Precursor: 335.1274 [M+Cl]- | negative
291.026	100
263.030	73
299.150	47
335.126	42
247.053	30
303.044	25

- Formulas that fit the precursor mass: C13H24ClF3N2 (0.0 ppm), C16H20N4O2 (-2.1 ppm), C15H24O6 (+2.4 ppm), C9H17FN10O (+3.0 ppm), C13H26F2O3S (+3.1 ppm); 13 CHNOPSFCl formulas within 5 ppm
- Assigned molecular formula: C16H20N4O2
- What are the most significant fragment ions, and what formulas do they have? 299.150 C16H19N4O2-
- Putative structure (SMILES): O=C(Nc1ccccc1)Nc1cnn(CC2CCOCC2)c1
- MS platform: Orbitrap ID-X
- CE: NCE 20%
